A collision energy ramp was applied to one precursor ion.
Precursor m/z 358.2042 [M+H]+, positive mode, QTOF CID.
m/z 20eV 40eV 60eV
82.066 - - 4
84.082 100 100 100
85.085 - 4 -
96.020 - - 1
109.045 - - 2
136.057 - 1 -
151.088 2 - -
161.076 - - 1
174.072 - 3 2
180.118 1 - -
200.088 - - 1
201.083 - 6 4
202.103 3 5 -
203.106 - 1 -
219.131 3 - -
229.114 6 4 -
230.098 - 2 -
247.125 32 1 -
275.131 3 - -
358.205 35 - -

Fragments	84.082 C5H10N+
Formula	C19H24FN5O
Smiles	CC1CCN(C(=O)c2cn(C3CCCNC3)nn2)C1c1cccc(F)c1
